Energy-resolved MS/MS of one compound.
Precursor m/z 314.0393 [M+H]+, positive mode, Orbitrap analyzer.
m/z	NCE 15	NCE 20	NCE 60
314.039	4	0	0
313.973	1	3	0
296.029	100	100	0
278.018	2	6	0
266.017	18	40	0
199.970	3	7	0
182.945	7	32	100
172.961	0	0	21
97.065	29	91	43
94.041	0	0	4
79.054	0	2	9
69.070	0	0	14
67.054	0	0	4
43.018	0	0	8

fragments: 296.029 C13H15BrNO2+; 266.017 C12H13BrNO+; 97.065 C6H9O+; 69.070 C5H9+
formula: C13H16BrNO3
smiles: O=C(NCC1(O)CCOCC1)c1cccc(Br)c1
